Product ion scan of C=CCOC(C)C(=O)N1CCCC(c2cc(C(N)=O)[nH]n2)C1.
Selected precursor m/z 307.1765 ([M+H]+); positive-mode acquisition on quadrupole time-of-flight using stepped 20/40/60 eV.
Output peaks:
176.083 | 26 C9H10N3O+ / 178.098 | 74 C9H12N3O+ / 195.125 | 32 C9H15N4O+ / 204.114 | 40 C11H14N3O+ / 218.130 | 32 C12H16N3O+ / 221.140 | 32 C11H17N4O+ / 232.108 | 66 C12H14N3O2+ / 235.155 | 17 C12H19N4O+ / 272.139 | 29 C15H18N3O2+ / 289.167 | 14 C15H21N4O2+ /
290.150 | 48 C15H20N3O3+ / 307.177 | 100 C15H23N4O3+
Collision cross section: 171.1
